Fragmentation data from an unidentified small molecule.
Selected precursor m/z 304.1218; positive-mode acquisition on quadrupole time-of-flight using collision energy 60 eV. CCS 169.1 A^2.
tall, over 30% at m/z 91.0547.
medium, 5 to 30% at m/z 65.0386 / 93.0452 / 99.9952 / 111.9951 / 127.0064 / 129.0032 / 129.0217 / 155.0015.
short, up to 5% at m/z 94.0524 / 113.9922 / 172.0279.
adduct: [M+H]+
formula: C16H18ClN3O
smiles: N(c1ncc(C(N)=O)cc1Cl)C(C)CCc1ccccc1
